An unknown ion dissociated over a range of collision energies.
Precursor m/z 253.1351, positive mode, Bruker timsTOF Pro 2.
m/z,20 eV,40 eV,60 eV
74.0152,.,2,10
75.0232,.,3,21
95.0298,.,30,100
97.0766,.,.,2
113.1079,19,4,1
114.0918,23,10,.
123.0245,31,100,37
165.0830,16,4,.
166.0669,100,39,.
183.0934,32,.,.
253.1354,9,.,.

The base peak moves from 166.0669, C9H9FNO+, at the lowest energy to 95.0298, C6H4F+, at the highest.
Identify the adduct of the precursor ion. [M+H]+. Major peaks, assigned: 183.0934 C9H12FN2O+; 166.0669 C9H9FNO+; 165.0830 C9H10FN2+; 123.0245 C7H4FO+; 114.0918 C6H12NO+; 113.1079 C6H13N2+; 95.0298 C6H4F+; 75.0232 C6H3+. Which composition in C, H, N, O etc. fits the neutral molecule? C13H17FN2O2. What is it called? N-{2-[(4-fluorophenyl)formamido]ethyl}-2-methylpropanamide. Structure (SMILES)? N(CCNC(=O)C(C)C)C(=O)c1ccc(F)cc1.
